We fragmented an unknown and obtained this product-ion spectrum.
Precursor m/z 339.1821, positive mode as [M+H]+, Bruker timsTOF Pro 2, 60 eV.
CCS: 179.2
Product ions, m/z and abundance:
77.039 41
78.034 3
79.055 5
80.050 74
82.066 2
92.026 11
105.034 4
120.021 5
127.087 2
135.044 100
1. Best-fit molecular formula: C19H22N4O2
2. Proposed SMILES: C1CC(c2noc(-c3ccccc3OC)n2)CCN1Cc1cc[nH]c1
3. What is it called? 4-[5-(2-methoxyphenyl)-1,2,4-oxadiazol-3-yl]-1-[(1H-pyrrol-3-yl)methyl]piperidine
